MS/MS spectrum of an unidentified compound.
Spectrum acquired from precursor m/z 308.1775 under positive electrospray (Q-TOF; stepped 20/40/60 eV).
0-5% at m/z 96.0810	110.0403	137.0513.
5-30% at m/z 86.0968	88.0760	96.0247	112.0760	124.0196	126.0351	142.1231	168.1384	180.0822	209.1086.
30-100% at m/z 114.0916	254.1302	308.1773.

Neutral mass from [M+H]+: 308.1775 - 1.0073 = 307.1702 Da.
With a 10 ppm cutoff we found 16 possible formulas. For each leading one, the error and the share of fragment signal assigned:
C17H26NO2P +0.4 ppm, 75%
C16H22FN3O2 +2.0 ppm, 100%
C19H21N3O +5.7 ppm, 78%
C11H25N5O3S +7.9 ppm, 63%
Unlike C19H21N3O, C16H22FN3O2 can explain m/z 96.0247, namely as C5H3FN+.
Result: C16H22FN3O2 explains the most MS/MS signal at +2.0 ppm, RDBE 7.
Breaking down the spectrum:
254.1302 C12H17FN3O2+, loss of C4H6
168.1384 C10H18NO+, loss of C6H5FN2O
124.0196 C6H3FNO+, loss of C10H20N2O
114.0916 C6H12NO+, loss of C10H11FN2O
112.0760 C6H10NO+, loss of C10H13FN2O
96.0247 C5H3FN+, loss of C11H20N2O2
88.0760 C4H10NO+, loss of C12H13FN2O
Answer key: N-(cyclopropylmethyl)-5-fluoro-N-[(4-methylmorpholin-2-yl)methyl]pyridine-2-carboxamide (C16H22FN3O2); SMILES C1(CN(CC2CC2)C(=O)c2ccc(F)cn2)CN(C)CCO1
